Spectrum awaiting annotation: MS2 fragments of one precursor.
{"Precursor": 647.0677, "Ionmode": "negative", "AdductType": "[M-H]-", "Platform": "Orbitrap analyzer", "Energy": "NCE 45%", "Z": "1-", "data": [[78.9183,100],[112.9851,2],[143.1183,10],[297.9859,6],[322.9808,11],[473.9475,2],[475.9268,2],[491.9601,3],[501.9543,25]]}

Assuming [M-H]-, subtracting the adduct gives 647.0677 + 1.0073 = 648.0750 Da for the neutral.
The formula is C31H30Br2N4O2 (+2.2 ppm, RDBE 18).
Breaking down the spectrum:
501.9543 C24H14Br2N3-, loss of C7H15NO2
491.9601 C24H16Br2NO-, loss of C7H13N3O
297.9859 C15H9BrNO-, loss of C16H20BrN3O
78.9183 Br-, loss of C31H29BrN4O2; bromide
Pieces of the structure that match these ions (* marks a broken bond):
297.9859 *c1c(-c2ccccc2)c2cc(Br)ccc2[nH]c1=O
Conclusion: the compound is CCN(CC)CCC(=O)N1N=C(c2c(-c3ccccc3)c3cc(Br)ccc3[nH]c2=O)CC1c1ccc(Br)cc1, formula C31H30Br2N4O2.
